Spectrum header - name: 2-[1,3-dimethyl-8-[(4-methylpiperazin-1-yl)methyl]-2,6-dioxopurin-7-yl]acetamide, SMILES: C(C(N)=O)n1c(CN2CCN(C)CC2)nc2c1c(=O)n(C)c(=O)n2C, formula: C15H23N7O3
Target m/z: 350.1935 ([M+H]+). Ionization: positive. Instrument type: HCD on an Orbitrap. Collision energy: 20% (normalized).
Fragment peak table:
peak 350.1932 100 C15H24N7O3+; peak 250.0935 34 C10H12N5O3+; peak 113.1070 7 C6H13N2+; peak 193.0721 5 C8H9N4O2+; peak 222.0987 2 C9H12N5O2+
